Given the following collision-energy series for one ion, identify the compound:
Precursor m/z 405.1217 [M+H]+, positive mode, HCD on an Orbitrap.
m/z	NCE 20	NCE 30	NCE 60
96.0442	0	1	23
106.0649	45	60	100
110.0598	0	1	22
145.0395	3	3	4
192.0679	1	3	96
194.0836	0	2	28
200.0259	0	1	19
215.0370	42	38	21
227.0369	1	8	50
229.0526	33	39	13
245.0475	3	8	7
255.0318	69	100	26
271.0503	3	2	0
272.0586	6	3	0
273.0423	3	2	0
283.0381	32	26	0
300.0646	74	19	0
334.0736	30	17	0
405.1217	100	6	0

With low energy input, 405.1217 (C21H18ClN6O+) is the prominent product ion; with high energy input, 106.0649 (C7H8N+) is.
Formula: C21H17ClN6O
Smiles: CC(NC(=O)c1nnn(-c2ccccc2Cl)c1-c1ccccn1)c1cccnc1
